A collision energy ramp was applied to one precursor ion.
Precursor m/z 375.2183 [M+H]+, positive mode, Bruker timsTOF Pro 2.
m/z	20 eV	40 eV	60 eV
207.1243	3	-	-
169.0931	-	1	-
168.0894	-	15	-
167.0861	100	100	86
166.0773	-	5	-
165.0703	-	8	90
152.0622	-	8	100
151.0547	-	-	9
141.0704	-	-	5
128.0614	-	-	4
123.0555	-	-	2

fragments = 167.0861 C13H11+, 165.0703 C13H9+
formula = C23H26N4O
smiles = Cc1cc(C(=O)N2CCN(C(c3ccccc3)c3ccccc3)CC2)nn1C
